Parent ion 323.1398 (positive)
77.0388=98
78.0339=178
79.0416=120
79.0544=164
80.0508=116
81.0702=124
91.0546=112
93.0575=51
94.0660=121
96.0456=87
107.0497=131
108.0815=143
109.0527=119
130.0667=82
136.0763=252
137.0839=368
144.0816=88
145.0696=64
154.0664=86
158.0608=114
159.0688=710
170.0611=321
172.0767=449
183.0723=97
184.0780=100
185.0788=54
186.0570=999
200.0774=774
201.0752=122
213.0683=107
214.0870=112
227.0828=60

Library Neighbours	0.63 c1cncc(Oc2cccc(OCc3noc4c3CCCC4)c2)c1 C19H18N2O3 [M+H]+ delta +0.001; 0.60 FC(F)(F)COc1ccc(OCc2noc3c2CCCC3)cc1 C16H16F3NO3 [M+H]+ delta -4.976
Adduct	[M+H]+
Formula	C19H18N2O3
Fragments	186.0570 C11H8NO2+, 172.0767 C11H10NO+, 170.0611 C11H8NO+, 159.0688 C10H9NO+, 137.0839 C8H11NO+, 136.0763 C8H10NO+, 79.0544 C6H7+, 78.0339 C5H4N+
Smiles	c1ccc(Oc2ccc(OCc3noc4c3CCCC4)cc2)nc1
Instrument	Bruker timsTOF Pro 2
Collision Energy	40 eV
Ccs	172.2
